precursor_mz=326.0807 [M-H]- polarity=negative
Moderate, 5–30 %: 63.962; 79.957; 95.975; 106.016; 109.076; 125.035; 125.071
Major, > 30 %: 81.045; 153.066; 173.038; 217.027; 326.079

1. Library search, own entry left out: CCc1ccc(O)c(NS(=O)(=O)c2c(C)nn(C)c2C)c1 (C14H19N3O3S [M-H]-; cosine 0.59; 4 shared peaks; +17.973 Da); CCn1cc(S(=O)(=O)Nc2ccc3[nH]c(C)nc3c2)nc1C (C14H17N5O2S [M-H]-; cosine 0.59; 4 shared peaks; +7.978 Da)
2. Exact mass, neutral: 327.0889
3. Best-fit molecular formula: C13H17N3O5S
4. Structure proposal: N1=C(C)C(C(=O)OCc2c(C)noc2C)=CN(CC)S1(=O)=O
5. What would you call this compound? (3,5-DIMETHYL-4-ISOXAZOLYL)METHYL 2-ETHYL-5-METHYL-2H-1,2,6-THIADIAZINE-4-CARBOXYLATE 1,1-DIOXIDE
6. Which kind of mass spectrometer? Orbitrap ID-X
7. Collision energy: merged NCE 20/30/60
